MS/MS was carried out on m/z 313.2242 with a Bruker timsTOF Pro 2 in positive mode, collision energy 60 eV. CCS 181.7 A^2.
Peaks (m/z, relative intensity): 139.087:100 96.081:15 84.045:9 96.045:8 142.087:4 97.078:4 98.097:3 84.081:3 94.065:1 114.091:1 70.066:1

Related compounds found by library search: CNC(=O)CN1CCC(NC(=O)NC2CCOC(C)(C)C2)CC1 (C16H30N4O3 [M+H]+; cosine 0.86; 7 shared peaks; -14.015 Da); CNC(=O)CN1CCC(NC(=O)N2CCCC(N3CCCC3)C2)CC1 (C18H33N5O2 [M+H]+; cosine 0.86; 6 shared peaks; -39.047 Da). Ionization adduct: [M+H]+. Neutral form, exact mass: 312.2161. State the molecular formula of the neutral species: C15H28N4O3. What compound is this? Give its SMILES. CNC(=O)CN1CCC(NC(=O)N2CC(C)OC(C)C2)CC1.
